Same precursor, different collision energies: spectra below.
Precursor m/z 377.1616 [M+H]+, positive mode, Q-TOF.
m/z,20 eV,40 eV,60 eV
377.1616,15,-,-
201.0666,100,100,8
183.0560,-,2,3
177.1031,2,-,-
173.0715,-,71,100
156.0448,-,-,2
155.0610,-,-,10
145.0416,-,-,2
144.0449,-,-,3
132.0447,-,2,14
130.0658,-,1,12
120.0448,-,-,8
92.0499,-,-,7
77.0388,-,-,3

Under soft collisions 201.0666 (C11H9N2O2+) leads; under hard collisions 173.0715 (C10H9N2O+) leads.
FRAGMENTS: 201.0666 C11H9N2O2+; 173.0715 C10H9N2O+; 132.0447 C8H6NO+; 130.0658 C9H8N+
FORMULA: C21H20N4O3
SMILES: N#CCCCOc1cccc(NC(=O)CCc2nc3ccccc3c(=O)[nH]2)c1
NAME: N-[3-(3-cyanopropoxy)phenyl]-3-(4-oxo-3,4-dihydroquinazolin-2-yl)propanamide
